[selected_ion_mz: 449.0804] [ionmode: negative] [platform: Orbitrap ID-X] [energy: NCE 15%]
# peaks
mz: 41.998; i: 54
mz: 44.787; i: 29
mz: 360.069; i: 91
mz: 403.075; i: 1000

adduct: [M+HCOO]-
neutral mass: 404.0824
formula: C14H20N4O6S2
diagnostic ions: 41.998 = cyanate
smiles: O=C(NC(N)=O)C(C)N1CCN(S(=O)(=O)c2cc(C(=O)OC)cs2)CC1
